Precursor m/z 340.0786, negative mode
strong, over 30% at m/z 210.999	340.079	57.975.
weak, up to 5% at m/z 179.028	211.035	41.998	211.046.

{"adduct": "[M-H]-", "formula": "C14H19N3O3S2", "fragments": "210.999 C8H7N2OS2-", "groups": "amide, alcohol, thioether, thiophene, pyrimidine", "smiles": "Cc1sc2nc(SCCCC(=O)NCCO)[nH]c(=O)c2c1C", "instrument": "Orbitrap ID-X", "collision_energy": "merged NCE 20/45/60"}
